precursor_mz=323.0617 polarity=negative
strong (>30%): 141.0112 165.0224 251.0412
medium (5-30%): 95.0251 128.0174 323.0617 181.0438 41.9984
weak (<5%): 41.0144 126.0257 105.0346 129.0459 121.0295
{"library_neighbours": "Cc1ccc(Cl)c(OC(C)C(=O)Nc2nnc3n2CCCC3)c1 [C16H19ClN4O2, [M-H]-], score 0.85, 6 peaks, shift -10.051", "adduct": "[M-H]-", "neutral_mass": "324.0699", "candidate_formulas": "C13H10F6N2O (-2.3 ppm), C10H11F3N4O5 (+2.5 ppm), C15H17ClN2O2S (-2.9 ppm), C7H19Cl2FN6OS (-3.8 ppm); 45 CHNOPSFCl formulas within 5 ppm", "formula": "C15H17ClN2O2S", "fragments": "251.0412 C12H12ClN2S-; 181.0438 C8H9N2OS-; 141.0112 C7H6ClO-", "rdbe": "8", "smiles": "Cc1cc(Cl)ccc1OC(C)C(=O)Nc1nc(C)c(C)s1", "name": "2-(4-chloro-2-methylphenoxy)-N-(4,5-dimethyl-1,3-thiazol-2-yl)propanamide", "instrument": "Orbitrap ID-X, MSn scans merged into one pseudo-MS2", "collision_energy": "merged NCE 20/30/40/60"}
